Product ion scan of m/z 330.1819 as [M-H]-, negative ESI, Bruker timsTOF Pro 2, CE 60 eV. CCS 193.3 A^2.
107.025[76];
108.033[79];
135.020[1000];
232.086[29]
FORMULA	C18H25N3O3
PRECURSOR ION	C18H24N3O3-
SMILES	CN1CCC(Oc2ccc(NC(=O)C3CC4CCC3O4)cn2)CC1
NAME	N-{6-[(1-methylpiperidin-4-yl)oxy]pyridin-3-yl}-7-oxabicyclo[2.2.1]heptane-2-carboxamide
